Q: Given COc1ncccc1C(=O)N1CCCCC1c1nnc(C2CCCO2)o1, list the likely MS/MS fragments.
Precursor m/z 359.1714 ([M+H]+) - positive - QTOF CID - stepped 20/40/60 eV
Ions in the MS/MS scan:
dominant [30-100%] at m/z 136.0398 [C7H6NO2+].
intermediate [5-30%] at m/z 78.0343 [C5H4N+]; 219.1132 [C12H15N2O2+].
minor [0-5%] at m/z 80.0501 [C5H6N+]; 106.0291 [C6H4NO+]; 108.0448 [C6H6NO+]; 155.0817 [C7H11N2O2+]; 359.1716 [C18H23N4O4+].
Ion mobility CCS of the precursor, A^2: 185.1
